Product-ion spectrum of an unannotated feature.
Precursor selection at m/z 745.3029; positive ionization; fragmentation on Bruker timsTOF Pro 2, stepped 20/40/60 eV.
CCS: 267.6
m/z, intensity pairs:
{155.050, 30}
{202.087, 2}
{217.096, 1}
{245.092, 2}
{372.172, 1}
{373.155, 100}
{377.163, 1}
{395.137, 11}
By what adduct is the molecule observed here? [2M+H]+. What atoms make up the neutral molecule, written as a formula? C23H20N2O3. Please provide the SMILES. c12cccc(N3CCOC3=O)c1CCN(C(=O)c1cccc3ccccc13)C2.
